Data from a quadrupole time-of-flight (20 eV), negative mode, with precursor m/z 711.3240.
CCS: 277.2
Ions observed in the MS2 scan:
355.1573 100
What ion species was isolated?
[2M-H]-
Formula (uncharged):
C19H21FN4O2
Q: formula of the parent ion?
C38H41F2N8O4-
